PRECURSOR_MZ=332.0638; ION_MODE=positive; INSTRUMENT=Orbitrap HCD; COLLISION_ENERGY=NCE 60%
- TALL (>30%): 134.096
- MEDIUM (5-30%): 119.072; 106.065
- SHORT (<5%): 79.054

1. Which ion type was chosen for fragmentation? [M+H]+
2. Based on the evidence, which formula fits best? C17H18BrNO
3. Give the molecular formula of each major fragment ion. 134.096 C9H12N+; 119.072 C8H9N+; 106.065 C7H8N+
4. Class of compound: Organooxygen compounds / Carbonyl compounds
5. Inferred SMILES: CCc1ccc(NCCC(=O)c2ccc(Br)cc2)cc1
